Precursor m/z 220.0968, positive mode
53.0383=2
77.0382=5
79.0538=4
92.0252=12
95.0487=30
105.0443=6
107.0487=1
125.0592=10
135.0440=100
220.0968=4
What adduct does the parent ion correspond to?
[M+H]+
MONOISOTOPIC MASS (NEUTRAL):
219.0895
Which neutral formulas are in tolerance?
C12H13NO3 (-0.1 ppm), C7H14ClN5O (+3.8 ppm), C6H14N5O2P (+4.6 ppm); 4 CHNOPSFCl formulas within 5 ppm
From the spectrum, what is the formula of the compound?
C12H13NO3
Product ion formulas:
135.0440 C8H7O2+, 95.0487 C6H7O+, 92.0252 C6H4O+, 79.0538 C6H7+, 77.0382 C6H5+
The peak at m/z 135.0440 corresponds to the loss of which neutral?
C4H7NO
How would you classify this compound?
Benzenoids > Benzene and substituted derivatives > Benzoic acids and derivatives
Present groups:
amide; imide; methoxy; benzene ring
Name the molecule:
aniracetam
Structure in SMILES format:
C1(=O)CCCN1C(=O)c1ccc(OC)cc1
MS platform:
Orbitrap ID-X
Energy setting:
stepped or merged NCE 15/20/60
